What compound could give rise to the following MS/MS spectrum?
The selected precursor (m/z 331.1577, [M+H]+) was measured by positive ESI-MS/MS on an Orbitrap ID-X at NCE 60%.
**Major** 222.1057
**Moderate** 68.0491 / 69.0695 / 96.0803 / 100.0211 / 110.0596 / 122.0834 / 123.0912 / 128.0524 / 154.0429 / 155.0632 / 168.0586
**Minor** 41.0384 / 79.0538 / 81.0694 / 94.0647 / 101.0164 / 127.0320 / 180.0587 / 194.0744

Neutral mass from [M+H]+: 331.1577 - 1.0073 = 330.1504 Da.
We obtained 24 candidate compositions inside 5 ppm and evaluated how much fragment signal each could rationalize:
C14H20F2N4O3 +0.2 ppm, 81%
C17H22N4OS -3.1 ppm, 100%
C11H21F3N4O4 -3.2 ppm, 63%
Formula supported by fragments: C17H22N4OS, -3.1 ppm, RDBE 9.
Here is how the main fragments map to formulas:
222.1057 C11H16N3S+, loss of C6H7NO
194.0744 C9H12N3S+, loss of C8H11NO
168.0586 C7H10N3S+, loss of C10H13NO
154.0429 C6H8N3S+, loss of C11H15NO
110.0596 C6H8NO+, loss of C11H15N3S
96.0803 C6H10N+, loss of C11H13N3OS
69.0695 C5H9+, loss of C12H14N4OS
68.0491 C4H6N+, loss of C13H17N3OS
Annotation: Cc1cnccc1OCC1CCN(c2nc(C3CC3)ns2)CC1, C17H22N4OS
